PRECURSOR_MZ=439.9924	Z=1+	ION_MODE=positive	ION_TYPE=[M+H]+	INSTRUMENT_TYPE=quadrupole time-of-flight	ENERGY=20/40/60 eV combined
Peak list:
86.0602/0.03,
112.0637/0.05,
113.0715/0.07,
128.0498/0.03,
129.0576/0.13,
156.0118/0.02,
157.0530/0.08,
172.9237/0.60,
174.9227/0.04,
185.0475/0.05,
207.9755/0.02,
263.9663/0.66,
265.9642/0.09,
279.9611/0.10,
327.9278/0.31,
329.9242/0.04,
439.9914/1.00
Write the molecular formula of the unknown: C16H14BrN3O5S
Top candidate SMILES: Cc1noc(NS(=O)(=O)c2ccc(NC(=O)c3ccc(Br)o3)cc2)c1C
